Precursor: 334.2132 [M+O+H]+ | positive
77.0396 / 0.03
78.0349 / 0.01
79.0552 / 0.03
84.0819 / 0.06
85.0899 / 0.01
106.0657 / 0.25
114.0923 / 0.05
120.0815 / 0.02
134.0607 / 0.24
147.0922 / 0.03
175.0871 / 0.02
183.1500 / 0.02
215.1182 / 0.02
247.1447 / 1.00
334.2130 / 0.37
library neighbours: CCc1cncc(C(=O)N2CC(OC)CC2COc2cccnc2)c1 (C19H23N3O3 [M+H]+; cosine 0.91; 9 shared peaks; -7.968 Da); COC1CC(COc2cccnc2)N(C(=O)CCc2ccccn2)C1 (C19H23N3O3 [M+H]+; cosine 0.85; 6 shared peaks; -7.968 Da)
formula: C18H27N3O2
precursor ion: C18H28N3O3+
smiles: CCc1cncc(C(=O)N2CC(OC)CC2CN2CCCC2)c1
name: 3-ethyl-5-[(2S,4S)-4-methoxy-2-[(pyrrolidin-1-yl)methyl]pyrrolidine-1-carbonyl]pyridine
instrument: Bruker timsTOF Pro 2
collision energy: stepped 20/40/60 eV
ccs: 184.3
